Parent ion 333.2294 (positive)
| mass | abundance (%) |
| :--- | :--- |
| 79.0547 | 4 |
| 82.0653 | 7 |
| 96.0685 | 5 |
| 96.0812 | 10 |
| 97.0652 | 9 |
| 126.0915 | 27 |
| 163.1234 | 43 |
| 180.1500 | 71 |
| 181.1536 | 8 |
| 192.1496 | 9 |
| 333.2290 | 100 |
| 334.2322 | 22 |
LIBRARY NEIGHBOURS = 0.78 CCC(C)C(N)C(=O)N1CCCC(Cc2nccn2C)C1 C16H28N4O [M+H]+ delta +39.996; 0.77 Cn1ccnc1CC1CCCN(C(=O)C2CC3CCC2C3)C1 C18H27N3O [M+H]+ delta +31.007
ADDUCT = [M+H]+
NEUTRAL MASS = 332.2212
FORMULA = C18H28N4O2
GROUPS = amide; secondary amine; piperidine; pyrrolidine; imidazole
SMILES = Cn1ccnc1CC1CCN(C(=O)C23CCOCC2CNC3)CC1
INSTRUMENT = Bruker timsTOF Pro 2
COLLISION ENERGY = 20/40/60 eV combined
CCS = 259.4
